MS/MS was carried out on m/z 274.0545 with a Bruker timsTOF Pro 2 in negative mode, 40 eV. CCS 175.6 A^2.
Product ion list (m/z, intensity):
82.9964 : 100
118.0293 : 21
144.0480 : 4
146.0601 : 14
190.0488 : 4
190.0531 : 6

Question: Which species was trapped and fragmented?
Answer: [M-H]-
Question: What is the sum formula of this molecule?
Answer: C14H13NO3S
Question: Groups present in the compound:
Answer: carboxylic acid, amide, benzene ring, thiophene
Question: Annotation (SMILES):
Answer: O=C(O)CCc1ccc(NC(=O)c2cccs2)cc1
Question: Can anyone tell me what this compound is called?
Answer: 3-[4-(thiophene-2-amido)phenyl]propanoic acid
